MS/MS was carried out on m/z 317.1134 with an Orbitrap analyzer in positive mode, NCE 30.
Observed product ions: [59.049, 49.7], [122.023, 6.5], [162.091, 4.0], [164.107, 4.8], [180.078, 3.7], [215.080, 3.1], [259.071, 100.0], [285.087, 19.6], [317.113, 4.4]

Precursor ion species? [M+H]+
Neutral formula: C16H16N2O5
Tentative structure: COCCOc1cc(C(=O)Nc2ccc3c(c2)OCO3)ccn1
